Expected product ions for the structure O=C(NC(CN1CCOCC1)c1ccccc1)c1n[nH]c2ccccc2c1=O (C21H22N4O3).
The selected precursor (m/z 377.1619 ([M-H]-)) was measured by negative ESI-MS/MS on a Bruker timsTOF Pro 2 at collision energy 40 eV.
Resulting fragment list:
**Dominant, above 30% of base peak** 116.037; 145.041 [C8H5N2O-]; 234.079; 277.085
**Intermediate, 5-30%** 144.033 [C8H4N2O-]; 172.027 [C9H4N2O2-]; 233.071; 290.092 [C17H12N3O2-]; 377.162 [C21H21N4O3-]
**Minor, below 5%** 115.030 [C7H3N2-]; 276.077 [C16H10N3O2-]
CCS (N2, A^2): 207.6
